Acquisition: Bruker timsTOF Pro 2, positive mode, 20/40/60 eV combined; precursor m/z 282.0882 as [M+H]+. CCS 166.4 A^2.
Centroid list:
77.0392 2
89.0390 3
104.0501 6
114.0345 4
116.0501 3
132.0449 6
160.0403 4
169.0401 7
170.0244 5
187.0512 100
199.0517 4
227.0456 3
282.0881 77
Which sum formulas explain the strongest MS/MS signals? 187.0512 C10H7N2O2+, 170.0244 C10H4NO2+, 169.0401 C10H5N2O+. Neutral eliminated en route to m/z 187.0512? C5H5NO. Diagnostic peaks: 77.0392 = phenyl. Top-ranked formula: C15H11N3O3. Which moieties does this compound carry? amide, benzene ring, furan, pyrimidine, alkyne. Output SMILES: C#CCNC(=O)Cn1cnc2c(oc3ccccc32)c1=O.
